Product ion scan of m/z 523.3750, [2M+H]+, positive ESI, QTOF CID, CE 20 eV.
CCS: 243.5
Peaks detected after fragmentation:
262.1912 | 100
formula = C15H23N3O
